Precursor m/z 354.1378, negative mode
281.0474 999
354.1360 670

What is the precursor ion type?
[M-H]-
From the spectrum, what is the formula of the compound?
C20H22ClN3O
Assign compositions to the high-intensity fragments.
281.0474 C16H10ClN2O-
Double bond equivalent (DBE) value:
11
Class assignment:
Aminoquinolines and derivatives
What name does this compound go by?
amodiaquine
Please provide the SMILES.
c1cc(Nc2ccnc3cc(Cl)ccc23)cc(CN(CC)CC)c1O
Which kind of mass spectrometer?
Orbitrap ID-X
Energy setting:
20% (normalized)
